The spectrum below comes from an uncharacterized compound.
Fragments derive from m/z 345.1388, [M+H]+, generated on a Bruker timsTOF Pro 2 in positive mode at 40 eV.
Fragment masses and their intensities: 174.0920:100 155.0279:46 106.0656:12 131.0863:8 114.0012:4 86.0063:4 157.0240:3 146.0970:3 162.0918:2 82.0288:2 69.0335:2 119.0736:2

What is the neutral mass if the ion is [M+H]+? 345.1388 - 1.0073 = 344.1315 Da.
72 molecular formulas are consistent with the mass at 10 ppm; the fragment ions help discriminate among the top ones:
C10H20N10S2 +0.4 ppm, 98%
C14H21FN4O3S -0.9 ppm, 100%
C17H20N4O2S +2.4 ppm, 98%
C15H25N2O3PS -2.4 ppm, 100%
On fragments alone C17H20N4O2S and C14H21FN4O3S are a draw. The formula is C17H20N4O2S (+2.4 ppm, RDBE 10).
Explaining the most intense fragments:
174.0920 C11H12NO+, loss of C6H9N3OS
155.0279 C6H7N2OS+, loss of C11H14N2O
131.0863 C10H11+, loss of C7H10N4O2S
106.0656 C7H8N+, loss of C10H13N3O2S
Here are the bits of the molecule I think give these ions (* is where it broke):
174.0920 *Cc1ccc(N2CCCC2=O)cc1
155.0279 *C(=O)c1c(C)nsc1NC
106.0656 *NCc1ccc(*)cc1
Spectrum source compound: CNc1snc(C)c1C(=O)NCc1ccc(N2CCCC2=O)cc1, C17H20N4O2S.
